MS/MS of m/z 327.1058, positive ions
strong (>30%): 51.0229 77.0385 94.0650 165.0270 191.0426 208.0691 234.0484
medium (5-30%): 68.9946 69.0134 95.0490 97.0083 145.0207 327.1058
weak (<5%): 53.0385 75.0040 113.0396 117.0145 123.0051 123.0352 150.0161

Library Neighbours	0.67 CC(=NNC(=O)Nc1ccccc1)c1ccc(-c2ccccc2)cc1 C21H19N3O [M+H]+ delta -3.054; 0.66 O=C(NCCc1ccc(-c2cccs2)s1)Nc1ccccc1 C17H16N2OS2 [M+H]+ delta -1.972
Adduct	[M+H]+
Formula	C14H13F3N4O2
Fragments	234.0484 C8H7F3N3O2+; 191.0426 C7H6F3N2O+; 94.0650 C6H8N+
Groups	urea; benzene ring; trifluoromethyl
Smiles	O=C(NCCn1nc(C(F)(F)F)ccc1=O)Nc1ccccc1
Instrument	Orbitrap ID-X, MSn scans merged into one pseudo-MS2
Collision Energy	merged NCE 15/20/40/60
